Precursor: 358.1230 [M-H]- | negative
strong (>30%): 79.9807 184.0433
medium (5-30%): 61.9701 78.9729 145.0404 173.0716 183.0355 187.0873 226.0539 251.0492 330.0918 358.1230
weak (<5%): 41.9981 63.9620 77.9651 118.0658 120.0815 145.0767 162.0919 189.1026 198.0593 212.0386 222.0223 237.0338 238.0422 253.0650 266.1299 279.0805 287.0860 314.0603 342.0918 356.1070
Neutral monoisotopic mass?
359.1304
Which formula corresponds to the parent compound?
C18H21N3O3S
What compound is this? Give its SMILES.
Cc1cc(S(N)(=O)=O)cc(C(=O)N2CCCC2c2ccncc2)c1C
Any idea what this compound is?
3,4-dimethyl-5-[2-(pyridin-4-yl)pyrrolidine-1-carbonyl]benzene-1-sulfonamide
MS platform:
Orbitrap ID-X
Collision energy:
NCE 45
